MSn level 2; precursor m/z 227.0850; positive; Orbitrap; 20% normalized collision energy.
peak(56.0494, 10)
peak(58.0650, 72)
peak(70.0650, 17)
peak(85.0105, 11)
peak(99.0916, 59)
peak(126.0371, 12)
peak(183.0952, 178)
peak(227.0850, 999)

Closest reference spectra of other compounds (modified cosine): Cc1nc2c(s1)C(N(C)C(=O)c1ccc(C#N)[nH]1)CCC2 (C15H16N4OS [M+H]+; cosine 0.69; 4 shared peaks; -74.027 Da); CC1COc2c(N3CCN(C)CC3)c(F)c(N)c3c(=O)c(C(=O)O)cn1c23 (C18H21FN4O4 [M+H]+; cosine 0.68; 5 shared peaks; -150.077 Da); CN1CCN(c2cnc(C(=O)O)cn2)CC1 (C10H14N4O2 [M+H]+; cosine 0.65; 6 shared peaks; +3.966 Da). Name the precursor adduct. [M+H]+. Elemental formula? C10H14N2O2S. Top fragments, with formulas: 183.0952 C9H15N2S+, 99.0916 C5H11N2+, 58.0650 C3H8N+. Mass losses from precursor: CO2 (carbon dioxide) to 183.0952. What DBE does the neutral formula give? 5. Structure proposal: CN1CCN(c2ccc(C(=O)O)s2)CC1.
